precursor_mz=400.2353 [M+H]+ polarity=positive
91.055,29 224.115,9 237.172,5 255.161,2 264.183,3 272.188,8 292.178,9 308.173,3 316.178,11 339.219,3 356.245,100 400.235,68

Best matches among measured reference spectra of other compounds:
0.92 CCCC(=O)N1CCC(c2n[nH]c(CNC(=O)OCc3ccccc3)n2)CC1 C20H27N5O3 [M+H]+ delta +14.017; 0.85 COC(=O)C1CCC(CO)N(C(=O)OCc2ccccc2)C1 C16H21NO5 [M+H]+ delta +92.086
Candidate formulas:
C21H29N5O3 (+2.5 ppm), C17H34FNO8 (+3.0 ppm), C18H30F5N3O (-7.2 ppm), C20H34ClF4N (-8.9 ppm); 53 CHNOPSFCl formulas within 10 ppm
Molecular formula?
C21H29N5O3
Candidate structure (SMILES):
CC(C)CC(=O)N1CCC(c2n[nH]c(CNC(=O)OCc3ccccc3)n2)CC1
Instrument:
Bruker timsTOF Pro 2
Collision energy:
20 eV
Collision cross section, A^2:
191.0
